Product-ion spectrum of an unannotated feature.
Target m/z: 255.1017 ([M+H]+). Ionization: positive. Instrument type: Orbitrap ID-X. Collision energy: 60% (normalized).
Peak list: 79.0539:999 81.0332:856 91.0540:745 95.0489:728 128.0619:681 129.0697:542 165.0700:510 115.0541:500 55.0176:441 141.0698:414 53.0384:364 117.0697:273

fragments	129.0697 C10H9+, 128.0619 C10H8+, 115.0541 C9H7+, 95.0489 C6H7O+, 91.0540 C7H7+, 81.0332 C5H5O+, 79.0539 C6H7+, 55.0176 C3H3O+
formula	C16H14O3
rdbe	10
groups	ketone, furan
smiles	c1ccc(C=C2CCCC(=Cc3ccco3)C2=O)o1
